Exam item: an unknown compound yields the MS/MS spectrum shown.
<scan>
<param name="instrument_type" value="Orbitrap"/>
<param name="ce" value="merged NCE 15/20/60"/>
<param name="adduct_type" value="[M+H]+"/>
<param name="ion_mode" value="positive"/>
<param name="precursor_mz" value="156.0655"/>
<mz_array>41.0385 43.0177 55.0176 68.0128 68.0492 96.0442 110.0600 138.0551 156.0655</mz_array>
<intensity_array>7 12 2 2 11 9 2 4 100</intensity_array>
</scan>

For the [M+H]+ case the neutral comes to 156.0655 - 1.0073 = 155.0582 Da.
Note: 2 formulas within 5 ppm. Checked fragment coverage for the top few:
C7H9NO3 -0.1 ppm, 100%
C5H11F2NS +1.3 ppm, 15%
Annotation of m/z 96.0442 as C5H6NO+ requires C7H9NO3; C5H11F2NS cannot supply it.
On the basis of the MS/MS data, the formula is C7H9NO3 (-0.1 ppm; 4 rings and double bonds).
Taking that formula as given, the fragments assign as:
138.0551 C7H8NO2+, loss of water (H2O)
96.0442 C5H6NO+, loss of C2H4O2
68.0492 C4H6N+, loss of C3H4O3
Note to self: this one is CCc1nc(C(=O)O)c(C)o1, C7H9NO3.
